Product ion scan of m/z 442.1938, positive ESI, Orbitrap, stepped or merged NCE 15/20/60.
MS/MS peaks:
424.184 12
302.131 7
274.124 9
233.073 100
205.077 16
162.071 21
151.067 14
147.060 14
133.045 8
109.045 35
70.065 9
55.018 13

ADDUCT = [M+H]+
FORMULA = C24H25F2N3O3
SMILES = Cc1cc(-c2noc(CCC(=O)N3CCCC3CC(O)c3ccc(F)cc3)n2)ccc1F
